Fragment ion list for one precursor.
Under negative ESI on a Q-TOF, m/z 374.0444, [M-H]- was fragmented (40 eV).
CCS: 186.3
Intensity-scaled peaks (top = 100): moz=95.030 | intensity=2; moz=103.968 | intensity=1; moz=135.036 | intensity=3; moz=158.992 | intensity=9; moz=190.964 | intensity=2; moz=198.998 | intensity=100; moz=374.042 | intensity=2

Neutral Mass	375.0511
Precursor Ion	C17H13FN3O2S2-
Formula	C17H14FN3O2S2
Rdbe	12
Smiles	O=S(=O)(Nc1nnc(C2(c3ccccc3)CC2)s1)c1ccc(F)cc1
